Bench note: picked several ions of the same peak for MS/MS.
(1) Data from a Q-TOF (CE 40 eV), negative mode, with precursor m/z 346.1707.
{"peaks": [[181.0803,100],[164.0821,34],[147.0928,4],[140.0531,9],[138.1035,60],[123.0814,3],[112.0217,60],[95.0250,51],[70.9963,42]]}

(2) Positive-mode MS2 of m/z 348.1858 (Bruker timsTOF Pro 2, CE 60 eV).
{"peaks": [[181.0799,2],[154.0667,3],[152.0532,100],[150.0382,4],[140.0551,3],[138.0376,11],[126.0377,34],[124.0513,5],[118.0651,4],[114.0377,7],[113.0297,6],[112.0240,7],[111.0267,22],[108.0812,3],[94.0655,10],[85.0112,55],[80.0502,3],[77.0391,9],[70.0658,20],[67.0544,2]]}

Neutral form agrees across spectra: 347.1780 from 346.1707 as [M-H]-, 347.1785 from 348.1858 as [M+H]+.
Formula	C17H25N5OS
Fragments	from the [M+H]+ precursor, 152.0532 C8H10NS+, 138.0376 C7H8NS+, 126.0377 C6H8NS+, 111.0267 C6H7S+, 70.0658 C4H8N+
Smiles	C1(N(C)C(=O)Nc2cn(C)nc2C(C)C)CCCc2nc(C)sc21
